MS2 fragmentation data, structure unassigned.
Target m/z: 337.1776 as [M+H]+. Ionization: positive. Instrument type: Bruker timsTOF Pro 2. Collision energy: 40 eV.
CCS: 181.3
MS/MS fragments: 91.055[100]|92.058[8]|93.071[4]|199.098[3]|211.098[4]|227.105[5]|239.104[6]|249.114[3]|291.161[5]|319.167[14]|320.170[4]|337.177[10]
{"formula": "C18H20N6O", "smiles": "OC1CCC2CCN(c3ncnc4c3nnn4Cc3ccccc3)C12", "name": "rac-(3aR,6S,6aS)-1-{3-benzyl-3H-[1,2,3]triazolo[4,5-d]pyrimidin-7-yl}-octahydrocyclopenta[b]pyrrol-6-ol"}
